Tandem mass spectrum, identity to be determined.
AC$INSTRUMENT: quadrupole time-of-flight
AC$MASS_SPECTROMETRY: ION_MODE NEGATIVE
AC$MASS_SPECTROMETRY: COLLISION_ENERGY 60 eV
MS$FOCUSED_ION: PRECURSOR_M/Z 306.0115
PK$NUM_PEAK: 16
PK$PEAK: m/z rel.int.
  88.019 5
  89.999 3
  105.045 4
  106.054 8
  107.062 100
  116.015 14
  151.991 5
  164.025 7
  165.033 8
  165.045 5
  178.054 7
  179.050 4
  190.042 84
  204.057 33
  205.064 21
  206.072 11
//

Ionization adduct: [M-H]-
Any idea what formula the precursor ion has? C13H9ClN3O2S-
Which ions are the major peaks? 107.062 C6H7N2-; 106.054 C6H6N2-; 105.045 C6H5N2-; 88.019 C6H2N-
Precursor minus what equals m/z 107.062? C7H2ClNO2S
Neutral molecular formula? C13H10ClN3O2S
Degrees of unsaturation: 10
Contained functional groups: aniline nitrogen; nitrile; sulfonamide; benzene ring; pyridine; aryl chloride
Deduced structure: O=S(=O)(Nc1ccnc(C)c1)c1ccc(C#N)c(Cl)c1
What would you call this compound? 3-chloro-4-cyano-N-(2-methylpyridin-4-yl)benzene-1-sulfonamide
